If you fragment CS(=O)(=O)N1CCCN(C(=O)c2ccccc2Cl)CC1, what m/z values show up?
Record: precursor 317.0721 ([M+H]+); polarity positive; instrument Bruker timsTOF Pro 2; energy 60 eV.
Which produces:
74.0155 (6) C6H2+ | 75.0233 (18) C6H3+
111.0001 (100) C6H4Cl+ | 138.9951 (42) C7H4ClO+
CCS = 160.6
